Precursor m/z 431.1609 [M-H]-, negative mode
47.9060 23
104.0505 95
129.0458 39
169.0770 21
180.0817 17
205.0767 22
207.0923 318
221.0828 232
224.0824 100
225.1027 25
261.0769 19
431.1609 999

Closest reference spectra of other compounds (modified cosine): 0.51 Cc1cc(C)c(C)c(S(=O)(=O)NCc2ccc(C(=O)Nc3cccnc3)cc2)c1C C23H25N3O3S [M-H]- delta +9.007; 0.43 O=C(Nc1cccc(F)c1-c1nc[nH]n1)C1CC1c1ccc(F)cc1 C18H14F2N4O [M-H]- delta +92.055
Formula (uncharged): C26H20N6O
For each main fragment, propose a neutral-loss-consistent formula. 221.0828 C13H9N4-; 129.0458 C8H5N2-
Degrees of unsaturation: 20
Substructures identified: amide; benzene ring; pyridine
Assigned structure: O=C(Cn1nnc(-c2ccncc2)c1-c1ccccc1)Nc1ccc(-c2ccccc2)cn1
Title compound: IWP-O1
MS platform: Orbitrap ID-X
Which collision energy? NCE 20%
